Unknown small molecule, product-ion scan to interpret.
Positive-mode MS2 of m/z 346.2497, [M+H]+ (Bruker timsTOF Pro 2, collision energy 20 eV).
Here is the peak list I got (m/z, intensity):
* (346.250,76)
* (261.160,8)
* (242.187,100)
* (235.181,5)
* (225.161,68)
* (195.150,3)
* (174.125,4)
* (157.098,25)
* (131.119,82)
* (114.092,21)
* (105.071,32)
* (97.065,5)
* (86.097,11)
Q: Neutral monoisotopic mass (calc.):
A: 345.2416
Q: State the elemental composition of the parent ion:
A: C20H32N3O2+
Q: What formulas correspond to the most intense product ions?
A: 261.160 C15H21N2O2+; 242.187 C12H24N3O2+; 225.161 C12H21N2O2+; 157.098 C7H13N2O2+; 131.119 C6H15N2O+; 114.092 C6H12NO+; 105.071 C8H9+; 86.097 C5H12N+
Q: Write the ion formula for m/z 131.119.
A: C6H15N2O+
Q: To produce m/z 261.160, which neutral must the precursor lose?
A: C5H11N
Q: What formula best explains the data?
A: C20H31N3O2
Q: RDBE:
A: 7
Q: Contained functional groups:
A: secondary amine; urea; benzene ring
Q: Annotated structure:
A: CC(NC1(CNC(=O)NC(C)C2CC2)CCOCC1)c1ccccc1
